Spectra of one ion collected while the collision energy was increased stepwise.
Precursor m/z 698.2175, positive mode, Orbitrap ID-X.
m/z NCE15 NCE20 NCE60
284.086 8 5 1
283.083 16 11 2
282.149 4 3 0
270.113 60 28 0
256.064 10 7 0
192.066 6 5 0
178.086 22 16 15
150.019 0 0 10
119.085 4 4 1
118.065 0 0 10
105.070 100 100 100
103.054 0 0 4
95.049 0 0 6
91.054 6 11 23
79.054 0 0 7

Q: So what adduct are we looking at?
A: [M+NH4]+
Q: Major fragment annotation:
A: 270.113 C16H16NO3+; 178.086 C10H12NO2+; 105.070 C8H9+; 91.054 C7H7+
Q: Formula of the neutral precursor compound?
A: C34H36N2O9S2
Q: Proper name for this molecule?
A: PTP1B-IN-2
Q: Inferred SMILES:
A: S(=O)(=O)(Cc1ccccc1)N(Cc1ccc(N(CC(=O)OC)S(C)(=O)=O)cc1)c1ccc(OCc2ccc(C)cc2)c(C(=O)OC)c1
